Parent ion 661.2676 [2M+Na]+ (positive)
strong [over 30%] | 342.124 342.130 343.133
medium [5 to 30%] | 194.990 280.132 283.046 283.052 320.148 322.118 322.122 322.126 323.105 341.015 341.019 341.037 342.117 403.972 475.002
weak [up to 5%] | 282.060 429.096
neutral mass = 319.1384
formula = C18H19F2NO2
instrument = Bruker timsTOF Pro 2
collision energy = 40 eV
ccs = 240.9
